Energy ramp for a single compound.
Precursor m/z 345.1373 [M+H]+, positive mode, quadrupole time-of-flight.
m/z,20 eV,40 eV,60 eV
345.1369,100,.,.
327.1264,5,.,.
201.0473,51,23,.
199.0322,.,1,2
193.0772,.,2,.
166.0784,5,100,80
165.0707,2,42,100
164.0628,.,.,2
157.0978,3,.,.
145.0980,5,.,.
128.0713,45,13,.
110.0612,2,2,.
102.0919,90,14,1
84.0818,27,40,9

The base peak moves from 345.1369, C19H22ClN2O2+, at the lowest energy to 165.0707, C13H9+, at the highest.
1. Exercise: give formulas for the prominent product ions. 201.0473 C13H10Cl+, 166.0784 C13H10+, 165.0707 C13H9+, 128.0713 C6H10NO2+, 102.0919 C5H12NO+, 84.0818 C5H10N+
2. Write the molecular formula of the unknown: C19H21ClN2O2
3. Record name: N-({4'-chloro-[1,1'-biphenyl]-2-yl}methyl)-4-hydroxypiperidine-1-carboxamide
4. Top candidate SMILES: O=C(NCc1ccccc1-c1ccc(Cl)cc1)N1CCC(O)CC1
